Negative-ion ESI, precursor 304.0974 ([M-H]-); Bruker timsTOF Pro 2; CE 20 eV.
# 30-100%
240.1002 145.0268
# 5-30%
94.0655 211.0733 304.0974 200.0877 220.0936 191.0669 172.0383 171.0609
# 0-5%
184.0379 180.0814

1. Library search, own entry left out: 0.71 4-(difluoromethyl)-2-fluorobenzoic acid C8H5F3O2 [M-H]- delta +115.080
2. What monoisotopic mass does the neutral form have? 305.1039
3. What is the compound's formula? C14H15F4NO2
4. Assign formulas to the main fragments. 240.1002 C13H13F3N-; 220.0936 C13H12F2N-; 211.0733 C12H10F3-; 200.0877 C13H11FN-; 172.0383 C8H5F3N-; 171.0609 C12H8F-; 145.0268 C7H4F3-; 94.0655 C6H8N-
5. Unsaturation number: 6
6. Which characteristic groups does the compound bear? carboxylic acid, tertiary amine, benzene ring, pyrrolidine, trifluoromethyl
7. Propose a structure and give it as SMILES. O=C(O)C1(CF)CCN(Cc2cccc(C(F)(F)F)c2)C1
8. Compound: 3-(fluoromethyl)-1-{[3-(trifluoromethyl)phenyl]methyl}pyrrolidine-3-carboxylic acid
